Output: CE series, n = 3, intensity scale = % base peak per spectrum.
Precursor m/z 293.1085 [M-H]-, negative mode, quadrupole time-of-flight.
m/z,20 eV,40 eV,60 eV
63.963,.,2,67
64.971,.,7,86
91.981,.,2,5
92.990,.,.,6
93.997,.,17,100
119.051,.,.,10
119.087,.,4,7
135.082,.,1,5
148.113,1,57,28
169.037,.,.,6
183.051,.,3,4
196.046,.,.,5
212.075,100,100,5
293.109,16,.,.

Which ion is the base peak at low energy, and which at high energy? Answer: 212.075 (C10H14NO2S-) and 93.997 (CH4NO2S-), respectively.
fragments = 212.075 C10H14NO2S-, 93.997 CH4NO2S-, 64.971 HO2S-, 63.963 O2S-
formula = C13H18N4O2S
smiles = CC(C)c1cccc(S(=O)(=O)N(C)Cc2nnc[nH]2)c1
